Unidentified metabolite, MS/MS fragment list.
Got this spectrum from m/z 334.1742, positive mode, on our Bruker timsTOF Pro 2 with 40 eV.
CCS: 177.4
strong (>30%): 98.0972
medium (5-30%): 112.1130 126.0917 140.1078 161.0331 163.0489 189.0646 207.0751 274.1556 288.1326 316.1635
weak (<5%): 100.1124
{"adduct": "[M+H]+", "precursor_ion": "C15H23F3N3O2+", "formula": "C15H22F3N3O2", "rdbe": "5", "smiles": "O=C(Cn1cc(CCCO)c(C(F)(F)F)n1)N1CCCCCC1"}
